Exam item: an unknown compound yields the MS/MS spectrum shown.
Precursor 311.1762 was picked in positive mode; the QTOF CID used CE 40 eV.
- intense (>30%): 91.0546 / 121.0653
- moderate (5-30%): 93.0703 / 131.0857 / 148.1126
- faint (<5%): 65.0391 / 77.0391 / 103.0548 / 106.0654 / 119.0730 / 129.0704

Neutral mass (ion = [M+H]+): 311.1762 - 1.0073 = 310.1689 Da.
We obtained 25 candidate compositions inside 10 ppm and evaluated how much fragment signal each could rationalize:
C16H23FN2O3 -1.1 ppm, 100%
C19H22N2O2 +2.6 ppm, 100%
C14H23ClN6 +5.3 ppm, 100%
C12H19FN8O +7.5 ppm, 100%
C14H23ClN6 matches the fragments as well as C19H22N2O2; still, the formula is C19H22N2O2 (+2.6 ppm, RDBE 10).
Fragments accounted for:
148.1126 C10H14N+, loss of C9H9NO2
131.0857 C10H11+, loss of C9H12N2O2
121.0653 C8H9O+, loss of C11H14N2O
93.0703 C7H9+, loss of C12H14N2O2
91.0546 C7H7+, loss of C12H16N2O2; benzyl/tropylium
Give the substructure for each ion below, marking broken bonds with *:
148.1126 *NCC1(c2ccccc2)CC1
131.0857 *CC1(c2ccccc2)CC1
121.0653 *Cc1ccccc1OC
93.0703 *Cc1ccccc1*
Hence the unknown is COc1ccccc1CNC(=O)NCC1(c2ccccc2)CC1, corresponding to C19H22N2O2.
